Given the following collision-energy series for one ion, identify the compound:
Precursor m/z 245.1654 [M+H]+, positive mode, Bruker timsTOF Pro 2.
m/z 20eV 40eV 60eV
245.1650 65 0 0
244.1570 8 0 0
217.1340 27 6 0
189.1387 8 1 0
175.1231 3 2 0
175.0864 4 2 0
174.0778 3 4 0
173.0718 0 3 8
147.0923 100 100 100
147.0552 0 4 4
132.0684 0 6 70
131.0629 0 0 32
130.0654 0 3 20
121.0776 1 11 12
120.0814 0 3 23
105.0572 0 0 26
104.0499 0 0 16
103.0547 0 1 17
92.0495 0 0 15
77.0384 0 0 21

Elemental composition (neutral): C15H20N2O. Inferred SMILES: CC(C(=O)Nc1ccc2c(c1)CCCN2)C1CC1.
